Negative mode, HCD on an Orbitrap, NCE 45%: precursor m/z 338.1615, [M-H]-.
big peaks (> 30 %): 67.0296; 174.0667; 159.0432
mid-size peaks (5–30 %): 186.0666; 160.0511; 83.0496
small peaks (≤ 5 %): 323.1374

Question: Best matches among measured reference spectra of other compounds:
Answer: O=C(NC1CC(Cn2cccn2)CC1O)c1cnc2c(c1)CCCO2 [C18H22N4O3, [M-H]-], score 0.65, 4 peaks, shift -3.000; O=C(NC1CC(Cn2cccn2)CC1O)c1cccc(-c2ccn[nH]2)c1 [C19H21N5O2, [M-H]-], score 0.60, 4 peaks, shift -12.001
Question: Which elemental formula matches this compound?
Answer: C18H21N5O2
Question: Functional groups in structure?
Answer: alcohol; methoxy; benzene ring; imidazole; pyrimidine
Question: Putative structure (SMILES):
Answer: COc1cccc2c(NC3CC(Cn4ccnc4)CC3O)ncnc12
